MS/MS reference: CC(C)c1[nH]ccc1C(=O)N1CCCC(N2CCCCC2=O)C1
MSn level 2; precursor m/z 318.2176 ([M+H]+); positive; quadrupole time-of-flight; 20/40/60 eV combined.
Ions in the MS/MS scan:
strong (>30%): 183.1498 [C10H19N2O+] 136.0761 [C8H10NO+]
medium (5-30%): 108.0813 [C7H10N+] 93.0578 [C6H7N+] 84.0815 [C5H10N+]
weak (<5%): 318.2183 [C18H28N3O2+] 121.0526 [C7H7NO+] 80.0501 [C5H6N+]
CCS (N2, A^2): 177.8
